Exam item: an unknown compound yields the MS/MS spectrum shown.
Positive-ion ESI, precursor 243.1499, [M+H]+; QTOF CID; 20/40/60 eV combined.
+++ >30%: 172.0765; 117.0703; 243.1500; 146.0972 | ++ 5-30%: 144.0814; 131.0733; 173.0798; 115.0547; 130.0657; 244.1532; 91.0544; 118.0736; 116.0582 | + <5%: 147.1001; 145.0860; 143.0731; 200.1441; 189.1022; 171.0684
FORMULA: C15H18N2O
SMILES: Cc1ccc2[nH]c(C(=O)NCC3CC3)cc2c1C
NAME: N-(cyclopropylmethyl)-4,5-dimethyl-1H-indole-2-carboxamide
